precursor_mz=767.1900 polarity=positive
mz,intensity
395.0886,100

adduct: [2M+Na]+
neutral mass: 372.0989
formula: C18H17ClN4O3
instrument: Bruker timsTOF Pro 2
collision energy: stepped 20/40/60 eV
ccs: 263.1
